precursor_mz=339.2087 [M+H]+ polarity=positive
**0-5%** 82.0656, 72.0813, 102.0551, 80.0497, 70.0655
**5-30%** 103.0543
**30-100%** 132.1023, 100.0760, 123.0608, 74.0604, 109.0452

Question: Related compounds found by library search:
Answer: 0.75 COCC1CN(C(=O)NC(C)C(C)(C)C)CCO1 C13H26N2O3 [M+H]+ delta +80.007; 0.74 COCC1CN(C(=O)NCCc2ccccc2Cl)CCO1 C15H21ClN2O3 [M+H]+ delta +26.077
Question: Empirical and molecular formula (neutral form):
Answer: C18H27FN2O3
Question: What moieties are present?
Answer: methoxy; urea; benzene ring; morpholine; aryl fluoride
Question: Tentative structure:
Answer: Fc1cccc(C(NC(=O)N2CCOC(COC)C2)C(C)(C)C)c1
Question: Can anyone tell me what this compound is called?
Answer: N-[1-(3-fluorophenyl)-2,2-dimethylpropyl]-2-(methoxymethyl)morpholine-4-carboxamide
Question: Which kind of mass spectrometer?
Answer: Bruker timsTOF Pro 2
Question: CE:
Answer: 40 eV
Question: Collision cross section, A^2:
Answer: 178.3
